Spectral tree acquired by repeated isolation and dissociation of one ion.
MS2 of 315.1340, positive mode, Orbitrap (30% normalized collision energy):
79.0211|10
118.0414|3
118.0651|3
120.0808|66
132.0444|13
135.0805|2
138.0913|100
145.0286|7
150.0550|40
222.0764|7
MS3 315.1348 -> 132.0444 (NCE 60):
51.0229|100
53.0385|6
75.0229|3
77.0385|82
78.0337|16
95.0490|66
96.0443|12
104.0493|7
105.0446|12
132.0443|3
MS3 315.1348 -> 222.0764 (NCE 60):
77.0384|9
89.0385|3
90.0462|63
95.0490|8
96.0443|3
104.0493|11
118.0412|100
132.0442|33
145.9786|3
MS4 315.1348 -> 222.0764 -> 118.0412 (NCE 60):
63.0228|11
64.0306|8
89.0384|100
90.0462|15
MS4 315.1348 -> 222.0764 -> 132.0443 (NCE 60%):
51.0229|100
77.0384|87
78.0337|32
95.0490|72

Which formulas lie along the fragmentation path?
C17H19N2O4+ -(C9H13NO3)-> C8H6NO+
C17H19N2O4+ -(C6H7N)-> C11H12NO4+ -(C3H6NO3)-> C8H6O+
C17H19N2O4+ -(C6H7N)-> C11H12NO4+ -(C3H6O3)-> C8H6NO+
Q: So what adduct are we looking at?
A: [M+H]+
Q: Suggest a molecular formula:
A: C17H18N2O4
Q: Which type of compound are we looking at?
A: Phenylacetamides
Q: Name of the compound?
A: HPOB
Q: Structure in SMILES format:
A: O=C(NO)c1ccc(CC(=O)N(CCO)c2ccccc2)cc1
